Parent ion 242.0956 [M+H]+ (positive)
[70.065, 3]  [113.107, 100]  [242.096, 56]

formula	C10H15N3O2S
precursor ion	C10H16N3O2S+
fragments	113.107 C6H13N2+, 70.065 C4H8N+
groups	carboxylic acid, tertiary amine, piperazine, thiazole
smiles	CN1CCN(Cc2nc(C(=O)O)cs2)CC1
instrument	Orbitrap ID-X
collision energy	NCE 20%
